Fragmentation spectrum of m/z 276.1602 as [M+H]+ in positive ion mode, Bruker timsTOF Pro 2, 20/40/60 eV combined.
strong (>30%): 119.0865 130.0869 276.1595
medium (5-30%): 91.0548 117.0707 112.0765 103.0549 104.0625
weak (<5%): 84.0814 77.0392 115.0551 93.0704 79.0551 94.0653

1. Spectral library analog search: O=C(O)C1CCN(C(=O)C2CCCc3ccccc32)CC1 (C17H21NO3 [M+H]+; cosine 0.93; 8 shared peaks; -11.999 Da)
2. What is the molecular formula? C16H21NO3
3. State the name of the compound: 1-[2-(3-methylphenyl)propanoyl]piperidine-4-carboxylic acid
4. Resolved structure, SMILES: OC(=O)C1CCN(C(=O)C(C)c2cccc(C)c2)CC1
